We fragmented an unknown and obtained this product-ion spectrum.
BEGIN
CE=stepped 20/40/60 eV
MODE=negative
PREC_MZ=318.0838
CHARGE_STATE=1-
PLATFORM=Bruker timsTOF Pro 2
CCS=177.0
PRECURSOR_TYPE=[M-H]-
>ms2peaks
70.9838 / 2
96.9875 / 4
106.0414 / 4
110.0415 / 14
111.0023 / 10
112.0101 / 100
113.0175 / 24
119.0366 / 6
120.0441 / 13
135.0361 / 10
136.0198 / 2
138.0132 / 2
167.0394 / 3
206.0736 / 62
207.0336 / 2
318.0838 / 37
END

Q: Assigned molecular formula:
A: C14H14FN5OS
Q: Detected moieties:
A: amide, aniline nitrogen, benzene ring, imidazole, aryl fluoride
Q: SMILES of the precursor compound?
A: Cc1cn2nc(N(C)CC(=O)Nc3cccc(F)c3)sc2n1
